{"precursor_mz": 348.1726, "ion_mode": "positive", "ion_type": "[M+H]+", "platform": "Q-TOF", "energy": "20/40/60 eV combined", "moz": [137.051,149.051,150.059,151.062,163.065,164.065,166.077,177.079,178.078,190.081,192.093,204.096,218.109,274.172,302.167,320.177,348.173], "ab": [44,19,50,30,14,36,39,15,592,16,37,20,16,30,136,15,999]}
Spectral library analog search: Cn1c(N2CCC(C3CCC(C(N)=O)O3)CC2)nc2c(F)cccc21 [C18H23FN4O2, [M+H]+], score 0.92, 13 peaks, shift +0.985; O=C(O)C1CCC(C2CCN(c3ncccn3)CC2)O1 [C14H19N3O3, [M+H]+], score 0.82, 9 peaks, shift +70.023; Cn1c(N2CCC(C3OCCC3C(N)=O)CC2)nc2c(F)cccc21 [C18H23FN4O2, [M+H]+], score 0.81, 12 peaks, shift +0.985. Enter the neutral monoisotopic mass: 347.1645. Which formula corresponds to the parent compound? C18H22FN3O3. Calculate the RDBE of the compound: 9. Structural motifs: carboxylic acid; benzene ring; piperidine; imidazole; aryl fluoride. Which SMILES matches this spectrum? Cn1c(N2CCC(C3CCC(C(=O)O)O3)CC2)nc2c(F)cccc21. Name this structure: (2R,5S)-5-[1-(4-fluoro-1-methyl-1H-1,3-benzodiazol-2-yl)piperidin-4-yl]oxolane-2-carboxylic acid.
